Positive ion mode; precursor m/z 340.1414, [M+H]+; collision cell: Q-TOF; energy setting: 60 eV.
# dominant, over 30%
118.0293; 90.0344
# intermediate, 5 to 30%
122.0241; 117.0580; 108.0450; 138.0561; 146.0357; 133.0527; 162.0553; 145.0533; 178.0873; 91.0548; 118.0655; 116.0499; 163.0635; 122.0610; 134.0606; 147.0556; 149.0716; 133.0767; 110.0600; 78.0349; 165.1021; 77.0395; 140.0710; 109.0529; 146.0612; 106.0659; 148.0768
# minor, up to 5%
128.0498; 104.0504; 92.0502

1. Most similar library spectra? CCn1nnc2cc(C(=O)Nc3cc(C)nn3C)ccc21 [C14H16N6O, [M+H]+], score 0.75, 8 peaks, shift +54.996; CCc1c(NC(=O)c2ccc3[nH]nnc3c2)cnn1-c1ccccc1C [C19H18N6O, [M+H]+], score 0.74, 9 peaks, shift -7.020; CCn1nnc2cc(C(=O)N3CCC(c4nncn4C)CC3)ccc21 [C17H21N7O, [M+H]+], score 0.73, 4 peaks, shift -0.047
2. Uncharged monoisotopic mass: 339.1331
3. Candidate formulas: C17H17N5O3 (+2.9 ppm), C14H21ClF3N3O (+4.7 ppm), C17H17F4N3 (-5.1 ppm), C17H20ClF2N3 (+8.1 ppm), C14H18F5N3O (-8.5 ppm); 47 CHNOPSFCl formulas within 10 ppm
4. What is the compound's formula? C17H17N5O3
5. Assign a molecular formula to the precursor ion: C17H18N5O3+
6. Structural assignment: C1CC(NC(=O)c2ccc3[nH]nnc3c2)C(c2ccc(OC)nc2)O1
7. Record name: N-[(2R,3S)-2-(6-methoxypyridin-3-yl)oxolan-3-yl]-1H-1,2,3-benzotriazole-5-carboxamide
